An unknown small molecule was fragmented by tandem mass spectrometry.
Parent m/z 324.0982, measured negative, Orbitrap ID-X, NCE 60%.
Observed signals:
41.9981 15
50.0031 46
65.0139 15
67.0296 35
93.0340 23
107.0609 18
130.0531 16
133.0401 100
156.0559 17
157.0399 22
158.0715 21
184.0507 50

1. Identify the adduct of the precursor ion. [M-H]-
2. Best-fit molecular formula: C17H15N3O4
3. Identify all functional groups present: carboxylic acid, amide, benzene ring, furan, pyrazole
4. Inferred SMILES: Cc1ccc(CC(=O)Nc2cccc(-n3ccc(C(=O)O)n3)c2)o1
